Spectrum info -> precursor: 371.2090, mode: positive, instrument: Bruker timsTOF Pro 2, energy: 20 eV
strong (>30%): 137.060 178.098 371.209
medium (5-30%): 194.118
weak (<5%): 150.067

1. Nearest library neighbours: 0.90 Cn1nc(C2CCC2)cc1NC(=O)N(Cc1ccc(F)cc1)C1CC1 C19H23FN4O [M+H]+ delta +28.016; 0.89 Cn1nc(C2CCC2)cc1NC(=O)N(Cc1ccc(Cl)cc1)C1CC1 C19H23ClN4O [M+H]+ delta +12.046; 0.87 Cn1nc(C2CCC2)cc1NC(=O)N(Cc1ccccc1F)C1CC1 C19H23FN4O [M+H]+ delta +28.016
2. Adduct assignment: [M+H]+
3. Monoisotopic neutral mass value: 370.2005
4. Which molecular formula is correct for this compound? C20H26N4O3
5. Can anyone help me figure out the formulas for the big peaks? 194.118 C11H16NO2+; 178.098 C9H12N3O+; 150.067 C7H8N3O+; 137.060 C8H9O2+
6. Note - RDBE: 10
7. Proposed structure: COc1cc(CN(C(=O)Nc2cc(C3CCC3)nn2C)C2CC2)ccc1O
